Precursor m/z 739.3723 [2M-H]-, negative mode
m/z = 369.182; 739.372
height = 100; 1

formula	C21H26N2O4
instrument	Bruker timsTOF Pro 2
collision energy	20 eV
ccs	259.0
